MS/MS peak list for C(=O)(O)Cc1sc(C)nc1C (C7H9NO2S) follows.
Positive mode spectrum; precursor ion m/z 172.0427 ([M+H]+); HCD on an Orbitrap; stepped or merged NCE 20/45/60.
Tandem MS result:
s, > 30 %: [127.045 [C6H9NS+]; 172.043 [C7H10NO2S+]]
m, 5–30 %: [44.979; 70.995; 85.010; 126.037 [C6H8NS+]]
w, ≤ 5 %: [42.034; 58.995; 86.018; 113.005; 154.032 [C7H8NOS+]]
